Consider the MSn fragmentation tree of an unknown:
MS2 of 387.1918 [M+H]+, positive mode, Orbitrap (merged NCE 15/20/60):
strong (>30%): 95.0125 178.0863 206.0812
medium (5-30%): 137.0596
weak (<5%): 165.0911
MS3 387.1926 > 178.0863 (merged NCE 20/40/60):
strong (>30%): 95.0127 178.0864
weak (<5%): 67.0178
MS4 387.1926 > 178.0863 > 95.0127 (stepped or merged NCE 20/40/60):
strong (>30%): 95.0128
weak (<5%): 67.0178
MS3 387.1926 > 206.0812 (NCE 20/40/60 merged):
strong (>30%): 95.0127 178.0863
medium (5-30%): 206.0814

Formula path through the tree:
C21H27N2O5+ -(C11H15NO3)-> C10H12NO2+ -(C5H9N)-> C5H3O2+
C21H27N2O5+ -(C10H15NO2)-> C11H12NO3+
1. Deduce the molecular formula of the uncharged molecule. C21H26N2O5
2. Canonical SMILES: c1(C(=O)N2CCCCC2C(=O)NCc2ccc(OCC)c(OC)c2)ccco1
